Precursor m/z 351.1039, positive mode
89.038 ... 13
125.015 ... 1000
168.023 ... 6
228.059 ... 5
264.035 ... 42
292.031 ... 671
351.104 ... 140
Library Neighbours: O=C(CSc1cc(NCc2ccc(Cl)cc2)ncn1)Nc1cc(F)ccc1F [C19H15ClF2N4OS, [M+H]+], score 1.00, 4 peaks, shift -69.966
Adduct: [M+H]+
Formula: C16H19ClN4OS
Fragments: 292.031 C13H11ClN3OS+, 264.035 C12H11ClN3S+, 125.015 C7H6Cl+
Diagnostic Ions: 125.015 = chlorobenzyl
Smiles: CCCNC(=O)CSc1cc(NCc2ccc(Cl)cc2)ncn1
Instrument: Orbitrap ID-X
Collision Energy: NCE 20/30/60 merged
